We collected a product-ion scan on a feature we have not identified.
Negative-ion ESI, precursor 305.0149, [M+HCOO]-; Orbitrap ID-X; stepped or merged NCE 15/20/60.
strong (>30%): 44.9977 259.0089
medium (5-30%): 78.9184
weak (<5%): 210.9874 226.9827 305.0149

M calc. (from [M+HCOO]-): 305.0149 - 44.9982 = 260.0167 Da
Allowing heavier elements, C9H13BrN2O2 fits at +2.5 ppm (RDBE 4).
Proposed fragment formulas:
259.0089 C9H12BrN2O2-, loss of formic acid from the adduct (CH2O2)
210.9874 C8H8BrN2-, loss of C2H6O4
78.9184 Br-, loss of C10H14N2O4; bromide
ID: c1cc(Br)c(C)nc1NC(CO)CO  FORMULA: C9H13BrN2O2
